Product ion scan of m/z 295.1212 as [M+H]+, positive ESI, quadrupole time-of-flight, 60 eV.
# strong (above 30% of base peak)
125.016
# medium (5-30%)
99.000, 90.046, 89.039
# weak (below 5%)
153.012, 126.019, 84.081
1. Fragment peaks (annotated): 153.012 C8H6ClO+; 125.016 C7H6Cl+; 99.000 C5H4Cl+; 89.039 C7H5+; 84.081 C5H10N+
2. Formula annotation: C15H19ClN2O2
3. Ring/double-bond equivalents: 7
4. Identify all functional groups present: amide, secondary amine, benzene ring, pyrrolidine, aryl chloride
5. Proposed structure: CNCC1CCN(C(=O)C2Cc3cc(Cl)ccc3O2)C1
6. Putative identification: {[1-(5-chloro-2,3-dihydro-1-benzofuran-2-carbonyl)pyrrolidin-3-yl]methyl}(methyl)amine
